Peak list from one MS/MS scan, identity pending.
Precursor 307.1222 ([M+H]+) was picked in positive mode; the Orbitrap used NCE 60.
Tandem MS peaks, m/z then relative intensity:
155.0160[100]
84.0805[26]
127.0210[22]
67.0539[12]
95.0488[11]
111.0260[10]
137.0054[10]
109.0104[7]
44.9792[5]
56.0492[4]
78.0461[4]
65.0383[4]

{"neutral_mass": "306.1150", "precursor_ion": "C14H19N4O2S+", "fragments": "155.0160 C7H7O2S+, 137.0054 C7H5OS+, 127.0210 C6H7OS+, 111.0260 C6H7S+, 109.0104 C6H5S+, 84.0805 C5H10N+, 67.0539 C5H7+, 56.0492 C3H6N+", "diagnostic_ions": "84.0805 = tetrahydropyridinium (piperidine type)", "formula": "C14H18N4O2S", "rdbe": "8", "groups": "carboxylic acid, tertiary amine, piperidine, thiophene", "smiles": "C1CC(n2cncn2)CN(Cc2cc(C(=O)O)sc2C)C1"}
